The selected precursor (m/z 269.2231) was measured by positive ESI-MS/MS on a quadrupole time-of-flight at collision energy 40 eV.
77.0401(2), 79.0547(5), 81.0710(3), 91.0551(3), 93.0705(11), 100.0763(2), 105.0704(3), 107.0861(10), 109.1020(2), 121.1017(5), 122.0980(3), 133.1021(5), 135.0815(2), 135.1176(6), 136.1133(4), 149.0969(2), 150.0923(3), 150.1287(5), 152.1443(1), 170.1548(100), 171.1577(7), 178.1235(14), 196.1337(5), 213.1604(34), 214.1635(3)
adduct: [M+H]+
formula: C15H28N2O2
smiles: CC(C)(C)NC(=O)N1CCC2(CCC(O)CC2)CC1
